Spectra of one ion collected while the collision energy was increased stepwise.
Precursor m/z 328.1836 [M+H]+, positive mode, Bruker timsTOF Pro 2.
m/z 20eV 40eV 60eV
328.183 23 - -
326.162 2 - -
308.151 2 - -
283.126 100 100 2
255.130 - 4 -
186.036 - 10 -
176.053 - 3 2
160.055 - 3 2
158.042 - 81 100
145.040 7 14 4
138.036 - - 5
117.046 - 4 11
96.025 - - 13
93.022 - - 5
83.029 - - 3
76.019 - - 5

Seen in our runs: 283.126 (C14H17F2N2O2+) tops the low-energy scan, 158.042 (C7H6F2NO+) tops the high-energy scan.
{"fragments": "283.126 C14H17F2N2O2+, 158.042 C7H6F2NO+", "formula": "C16H23F2N3O2", "smiles": "CN(C)CC1CCCCN1C(=O)c1cc(OCC(F)F)ccn1"}
